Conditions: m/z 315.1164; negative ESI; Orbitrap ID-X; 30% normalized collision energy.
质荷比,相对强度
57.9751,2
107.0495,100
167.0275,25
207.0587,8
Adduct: [M-H]-
Formula: C17H20N2O2S
Precursor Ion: C17H19N2O2S-
Fragments: 207.0587 C10H11N2OS-, 167.0275 C7H7N2OS-, 107.0495 C7H7O-
Smiles: Cc1ccc(OCCCSc2nc(=O)c3c([nH]2)CCC3)cc1
